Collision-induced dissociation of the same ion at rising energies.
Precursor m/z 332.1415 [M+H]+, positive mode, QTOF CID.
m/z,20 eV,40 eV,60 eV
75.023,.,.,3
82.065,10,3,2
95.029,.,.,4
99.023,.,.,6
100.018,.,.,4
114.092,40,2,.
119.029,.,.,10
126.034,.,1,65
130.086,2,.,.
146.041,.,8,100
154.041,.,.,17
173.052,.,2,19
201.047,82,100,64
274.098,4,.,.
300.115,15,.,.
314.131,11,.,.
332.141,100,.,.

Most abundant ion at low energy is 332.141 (C17H19FN3O3+); at high energy it is 146.041 (C9H5FN+).
fragments: 314.131 C17H17FN3O2+, 300.115 C16H15FN3O2+, 201.047 C11H6FN2O+, 173.052 C10H6FN2+, 146.041 C9H5FN+, 114.092 C6H12NO+, 82.065 C5H8N+
formula: C17H18FN3O3
smiles: COC1CC(CO)N(C(=O)c2ccc(-c3cncnc3)cc2F)C1
name: [(2S,4R)-1-[2-fluoro-4-(pyrimidin-5-yl)benzoyl]-4-methoxypyrrolidin-2-yl]methanol
